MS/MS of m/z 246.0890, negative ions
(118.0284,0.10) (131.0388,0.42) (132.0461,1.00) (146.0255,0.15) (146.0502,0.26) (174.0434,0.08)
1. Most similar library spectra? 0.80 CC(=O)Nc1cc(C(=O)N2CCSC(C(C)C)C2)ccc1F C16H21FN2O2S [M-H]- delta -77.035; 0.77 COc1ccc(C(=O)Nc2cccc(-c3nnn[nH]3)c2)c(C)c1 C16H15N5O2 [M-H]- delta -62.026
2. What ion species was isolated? [M-H]-
3. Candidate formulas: C7H16F3N3OS (-1.4 ppm), C12H13N3O3 (+2.4 ppm), C7H14ClN7O (+5.8 ppm); 14 CHNOPSFCl formulas within 10 ppm
4. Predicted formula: C12H13N3O3
5. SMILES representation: CNC(=O)Cc1noc(-c2cccc(O)c2C)n1
6. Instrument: Bruker timsTOF Pro 2
7. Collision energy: 60 eV
8. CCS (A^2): 174.7
